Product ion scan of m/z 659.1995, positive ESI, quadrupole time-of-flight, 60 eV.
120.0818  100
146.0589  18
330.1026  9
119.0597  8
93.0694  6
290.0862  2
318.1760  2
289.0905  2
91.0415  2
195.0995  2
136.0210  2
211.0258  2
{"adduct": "[2M+H]+", "formula": "C15H15N5O2S", "smiles": "Cc1cccc(C)c1NS(=O)(=O)c1cccc(-n2cnnn2)c1", "name": "N-(2,6-dimethylphenyl)-3-(1H-1,2,3,4-tetrazol-1-yl)benzene-1-sulfonamide"}
